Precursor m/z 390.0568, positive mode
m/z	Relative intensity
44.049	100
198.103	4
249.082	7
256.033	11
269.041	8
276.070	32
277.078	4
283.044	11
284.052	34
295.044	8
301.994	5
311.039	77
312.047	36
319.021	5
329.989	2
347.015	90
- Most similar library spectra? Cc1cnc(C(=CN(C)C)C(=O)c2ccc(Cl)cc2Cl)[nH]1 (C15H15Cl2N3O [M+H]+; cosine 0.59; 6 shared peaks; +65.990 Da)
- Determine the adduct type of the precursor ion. [M+H]+
- What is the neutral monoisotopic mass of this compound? 389.0498
- What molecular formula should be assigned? C19H14Cl2FN3O
- What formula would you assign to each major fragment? 347.015 C17H10Cl2FN2O+, 283.044 C16H9ClFN2+, 44.049 C2H6N+
- Tentative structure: CC1Cc2c([nH]c3cc(Cl)c(F)cc23)C2(N1)C(=O)Nc1ccc(Cl)cc12
- State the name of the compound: Cipargamin
- MS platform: Orbitrap ID-X
- Energy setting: NCE 20/30/60 merged
